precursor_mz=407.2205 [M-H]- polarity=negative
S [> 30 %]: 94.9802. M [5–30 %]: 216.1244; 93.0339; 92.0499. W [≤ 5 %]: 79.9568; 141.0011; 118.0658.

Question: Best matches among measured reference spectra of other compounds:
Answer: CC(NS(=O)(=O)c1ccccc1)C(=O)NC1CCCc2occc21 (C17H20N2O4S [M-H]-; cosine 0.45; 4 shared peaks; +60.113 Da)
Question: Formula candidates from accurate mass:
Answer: C22H28N6O2 (+1.0 ppm), C22H36N2OS2 (+2.1 ppm), C14H32N8O4S (+2.6 ppm), C21H33ClN4O2 (-3.5 ppm), C20H38FO3PS (+3.5 ppm); 36 CHNOPSFCl formulas within 5 ppm
Question: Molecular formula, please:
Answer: C22H28N6O2
Question: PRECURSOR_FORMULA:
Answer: C22H27N6O2-
Question: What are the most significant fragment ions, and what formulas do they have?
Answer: 216.1244 C11H14N5-; 93.0339 C6H5O-; 92.0499 C6H6N-
Question: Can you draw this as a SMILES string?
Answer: CCCc1cc(N2CCN(C(=O)C(C)Oc3ccccc3)CC2)nc2nnc(C)n12
Question: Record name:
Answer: 1-(4-{3-METHYL-5-PROPYL-[1,2,4]TRIAZOLO[4,3-A]PYRIMIDIN-7-YL}PIPERAZIN-1-YL)-2-PHENOXYPROPAN-1-ONE
Question: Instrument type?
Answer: Orbitrap ID-X
Question: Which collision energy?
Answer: 45% (normalized)
